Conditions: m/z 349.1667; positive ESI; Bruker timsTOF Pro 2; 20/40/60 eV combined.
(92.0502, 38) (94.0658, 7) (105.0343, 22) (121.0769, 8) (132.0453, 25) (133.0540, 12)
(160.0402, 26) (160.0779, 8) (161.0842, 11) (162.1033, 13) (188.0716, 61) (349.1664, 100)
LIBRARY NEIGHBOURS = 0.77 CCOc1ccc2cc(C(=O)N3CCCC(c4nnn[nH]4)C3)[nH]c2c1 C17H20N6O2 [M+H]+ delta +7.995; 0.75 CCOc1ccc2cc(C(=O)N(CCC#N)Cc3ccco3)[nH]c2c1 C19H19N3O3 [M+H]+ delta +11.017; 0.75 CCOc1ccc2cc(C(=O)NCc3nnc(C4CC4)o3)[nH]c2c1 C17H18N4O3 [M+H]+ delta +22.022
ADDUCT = [M+H]+
CANDIDATE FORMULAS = C20H20N4O2 (+2.3 ppm), C13H25N4O5P (+9.1 ppm), C14H24F4O5 (+9.9 ppm); 61 CHNOPSFCl formulas within 10 ppm
FORMULA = C20H20N4O2
FRAGMENTS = 188.0716 C11H10NO2+, 160.0402 C9H6NO2+, 92.0502 C6H6N+
GROUPS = amide; nitrile; benzene ring; pyridine; indole
SMILES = CCOc1ccc2cc(C(=O)N(CCC#N)Cc3cccnc3)[nH]c2c1
